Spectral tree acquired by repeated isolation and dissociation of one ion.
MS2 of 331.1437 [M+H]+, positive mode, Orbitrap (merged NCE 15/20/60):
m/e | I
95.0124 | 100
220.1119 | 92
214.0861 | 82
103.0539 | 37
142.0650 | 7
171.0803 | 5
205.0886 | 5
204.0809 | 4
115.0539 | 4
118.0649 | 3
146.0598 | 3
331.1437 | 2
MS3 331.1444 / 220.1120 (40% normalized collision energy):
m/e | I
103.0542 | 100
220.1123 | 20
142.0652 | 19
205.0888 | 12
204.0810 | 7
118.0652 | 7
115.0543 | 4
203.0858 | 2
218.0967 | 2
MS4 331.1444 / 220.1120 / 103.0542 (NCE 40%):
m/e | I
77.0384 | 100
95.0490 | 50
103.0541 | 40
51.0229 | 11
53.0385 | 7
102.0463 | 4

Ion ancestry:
C21H19N2O2+, minus C5H5NO2 gives C16H14N+, minus C8H7N gives C8H7+
{"formula": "C21H18N2O2", "smiles": "O=C(NCC(c1ccccc1)c1c[nH]c2ccccc12)c1ccco1"}
